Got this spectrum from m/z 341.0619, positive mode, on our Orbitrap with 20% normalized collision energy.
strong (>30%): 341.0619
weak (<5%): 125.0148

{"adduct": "[M+H]+", "neutral_mass": "340.0549", "formula": "C17H13ClN4S", "fragments": "125.0148 C7H6Cl+", "smiles": "c1(Cc2nn3c(-c4ccc(C)cc4)nnc3s2)cccc(Cl)c1"}
